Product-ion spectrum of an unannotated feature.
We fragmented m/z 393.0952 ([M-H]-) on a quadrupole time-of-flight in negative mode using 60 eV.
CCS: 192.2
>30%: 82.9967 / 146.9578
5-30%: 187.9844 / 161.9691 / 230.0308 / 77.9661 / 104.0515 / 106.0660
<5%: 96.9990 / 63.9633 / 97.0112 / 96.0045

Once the [M-H]- adduct is accounted for, M = 393.0952 + 1.0073 = 394.1025 Da.
187 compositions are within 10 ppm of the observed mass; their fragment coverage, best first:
C18H22N2O4S2 +1.0 ppm, 100%
C17H20FN4O2PS -1.0 ppm, 100%
C15H23FN2O5S2 -1.9 ppm, 100%
C16H22ClF2N2O3P 0.0 ppm, 98%
C17H22Cl2F2N2O2 -0.4 ppm, 98%
Equal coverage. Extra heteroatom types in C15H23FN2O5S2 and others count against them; C18H22N2O4S2 stands (+1.0 ppm, RDBE 9).
My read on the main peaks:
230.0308 C9H12NO2S2-, loss of C9H9NO2
187.9844 C6H6NO2S2-, loss of C12H15NO2
161.9691 C4H4NO2S2-, loss of C14H17NO2
146.9578 C4H3O2S2-, loss of C14H18N2O2
82.9967 C4H3S-, loss of C14H18N2O4S
Fragment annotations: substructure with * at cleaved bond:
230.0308 *C1CCCN(S(=O)(=O)c2cccs2)C1
161.9691 *N(*)S(=O)(=O)c1cccs1
146.9578 *S(=O)(=O)c1cccs1
82.9967 *c1cccs1
Result: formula C18H22N2O4S2, SMILES COCc1ccc(NC(=O)C2CCCN(S(=O)(=O)c3cccs3)C2)cc1
Note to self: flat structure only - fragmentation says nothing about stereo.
